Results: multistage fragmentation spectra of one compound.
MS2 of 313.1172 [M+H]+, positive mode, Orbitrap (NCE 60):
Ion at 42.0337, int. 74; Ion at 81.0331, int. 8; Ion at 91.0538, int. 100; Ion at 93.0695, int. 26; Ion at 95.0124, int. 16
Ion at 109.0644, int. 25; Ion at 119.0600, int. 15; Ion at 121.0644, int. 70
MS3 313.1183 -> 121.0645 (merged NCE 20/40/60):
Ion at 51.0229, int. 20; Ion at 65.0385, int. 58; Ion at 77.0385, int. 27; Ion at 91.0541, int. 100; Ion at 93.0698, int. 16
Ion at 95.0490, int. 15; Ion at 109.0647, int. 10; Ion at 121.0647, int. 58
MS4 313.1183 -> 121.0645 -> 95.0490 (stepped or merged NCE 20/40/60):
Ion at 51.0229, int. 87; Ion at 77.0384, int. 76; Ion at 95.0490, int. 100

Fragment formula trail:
C17H17N2O4+ -(C9H8N2O3)-> C8H9O+ -(C2H2)-> C6H7O+
Which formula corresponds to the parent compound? C17H16N2O4
Give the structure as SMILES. Cc1ccccc1OCC(=O)NCc1cc(-c2ccco2)on1
